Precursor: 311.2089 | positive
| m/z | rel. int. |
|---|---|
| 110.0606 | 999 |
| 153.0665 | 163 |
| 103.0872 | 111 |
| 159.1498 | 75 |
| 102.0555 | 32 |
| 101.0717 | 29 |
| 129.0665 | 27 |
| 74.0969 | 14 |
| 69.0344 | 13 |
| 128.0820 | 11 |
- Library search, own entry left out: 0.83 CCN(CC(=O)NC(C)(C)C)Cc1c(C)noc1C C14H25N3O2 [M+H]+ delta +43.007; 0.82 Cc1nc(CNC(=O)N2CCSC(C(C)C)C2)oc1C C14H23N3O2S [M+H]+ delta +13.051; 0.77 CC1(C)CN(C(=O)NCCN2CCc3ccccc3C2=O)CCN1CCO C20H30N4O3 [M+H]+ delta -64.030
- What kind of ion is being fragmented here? [M+H]+
- Which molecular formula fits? C15H26N4O3
- Formula, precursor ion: C15H27N4O3+
- What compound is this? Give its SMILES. C(C)(C)(C)NC(=O)CN(CC)C(=O)NCc1nc(C)c(C)o1
- Instrument: Bruker timsTOF Pro 2
- CE: 40 eV
